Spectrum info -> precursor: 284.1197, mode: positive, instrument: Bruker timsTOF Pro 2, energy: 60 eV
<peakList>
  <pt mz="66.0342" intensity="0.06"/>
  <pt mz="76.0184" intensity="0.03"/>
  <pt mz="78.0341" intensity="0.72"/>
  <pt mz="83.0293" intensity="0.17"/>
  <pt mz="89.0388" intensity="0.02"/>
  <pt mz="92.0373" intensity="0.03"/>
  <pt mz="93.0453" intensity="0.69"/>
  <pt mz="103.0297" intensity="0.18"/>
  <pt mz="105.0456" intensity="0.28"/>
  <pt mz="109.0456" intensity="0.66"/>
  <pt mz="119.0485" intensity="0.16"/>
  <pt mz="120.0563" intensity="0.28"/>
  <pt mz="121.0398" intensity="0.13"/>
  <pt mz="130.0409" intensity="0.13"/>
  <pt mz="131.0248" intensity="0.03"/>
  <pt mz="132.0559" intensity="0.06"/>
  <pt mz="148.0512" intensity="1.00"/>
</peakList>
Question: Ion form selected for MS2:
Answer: [M+H]+
Question: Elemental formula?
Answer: C16H14FN3O
Question: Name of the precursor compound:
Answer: 3-[3-(3-fluorophenyl)propyl]-3H,4H-pyrido[3,4-d]pyrimidin-4-one
Question: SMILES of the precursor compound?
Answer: O=c1c2ccncc2ncn1CCCc1cccc(F)c1
